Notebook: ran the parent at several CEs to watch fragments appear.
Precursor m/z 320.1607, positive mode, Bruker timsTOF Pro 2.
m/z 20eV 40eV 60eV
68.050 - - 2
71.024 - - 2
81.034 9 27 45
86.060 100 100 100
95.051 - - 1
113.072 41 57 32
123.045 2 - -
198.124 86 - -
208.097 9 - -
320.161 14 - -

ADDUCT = [M+H]+
FRAGMENTS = 198.124 C9H16N3O2+; 113.072 C5H9N2O+; 86.060 C4H8NO+; 81.034 C5H5O+
FORMULA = C16H21N3O4
NAME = 3-(furan-2-yl)-1-{3-[5-(propan-2-yl)-1,3,4-oxadiazol-2-yl]morpholin-4-yl}propan-1-one
SMILES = CC(C)c1nnc(C2COCCN2C(=O)CCc2ccco2)o1
